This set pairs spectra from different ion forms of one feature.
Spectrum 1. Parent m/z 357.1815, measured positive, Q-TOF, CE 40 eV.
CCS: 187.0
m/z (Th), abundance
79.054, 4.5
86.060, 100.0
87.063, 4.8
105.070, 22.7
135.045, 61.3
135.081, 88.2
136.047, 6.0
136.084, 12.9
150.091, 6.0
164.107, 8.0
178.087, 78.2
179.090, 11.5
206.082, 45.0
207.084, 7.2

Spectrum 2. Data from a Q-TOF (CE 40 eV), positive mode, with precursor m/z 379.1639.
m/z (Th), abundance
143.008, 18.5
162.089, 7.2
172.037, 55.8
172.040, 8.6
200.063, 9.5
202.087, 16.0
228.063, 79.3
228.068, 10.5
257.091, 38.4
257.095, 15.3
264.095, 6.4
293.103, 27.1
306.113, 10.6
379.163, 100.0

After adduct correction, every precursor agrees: 356.1742 from 357.1815 as [M+H]+, 356.1747 from 379.1639 as [M+Na]+.
{"formula": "C20H24N2O4", "fragments": "from the [M+H]+ precursor, 206.082 C11H12NO3+, 178.087 C10H12NO2+, 135.081 C9H11O+, 135.045 C8H7O2+, 86.060 C4H8NO+", "name": "2-[(dimethylcarbamoyl)methoxy]-N-[2-(2-methoxyphenyl)ethyl]benzamide", "smiles": "COc1ccccc1CCNC(=O)c1ccccc1OCC(=O)N(C)C"}
